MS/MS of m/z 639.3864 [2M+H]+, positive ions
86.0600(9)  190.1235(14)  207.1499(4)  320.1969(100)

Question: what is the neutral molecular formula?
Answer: C17H25N3O3
Question: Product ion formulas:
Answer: 320.1969 C17H26N3O3+, 190.1235 C12H16NO+, 86.0600 C4H8NO+
Question: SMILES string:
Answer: CCC(C)C(=O)Nc1cccc(CNC(=O)C2CC(O)CN2)c1
Question: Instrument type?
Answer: Bruker timsTOF Pro 2
Question: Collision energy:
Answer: stepped 20/40/60 eV
Question: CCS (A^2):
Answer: 245.2
